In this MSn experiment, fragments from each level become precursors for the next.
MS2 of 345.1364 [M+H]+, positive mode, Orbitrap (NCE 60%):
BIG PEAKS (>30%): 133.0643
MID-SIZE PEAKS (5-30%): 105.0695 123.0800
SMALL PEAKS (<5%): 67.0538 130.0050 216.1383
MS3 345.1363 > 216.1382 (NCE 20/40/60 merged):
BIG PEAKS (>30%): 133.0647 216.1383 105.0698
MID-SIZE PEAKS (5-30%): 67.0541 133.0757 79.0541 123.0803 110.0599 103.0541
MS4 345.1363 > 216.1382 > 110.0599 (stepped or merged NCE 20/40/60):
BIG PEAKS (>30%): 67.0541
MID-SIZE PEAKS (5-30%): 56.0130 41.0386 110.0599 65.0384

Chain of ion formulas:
C19H22ClN2O2+ -(C5H4ClNO)-> C14H18NO+ -(C8H10)-> C6H8NO+
FORMULA	C19H21ClN2O2
SMILES	Cc1ccc(C(=O)N2CCC(Oc3ncccc3Cl)CC2)cc1C
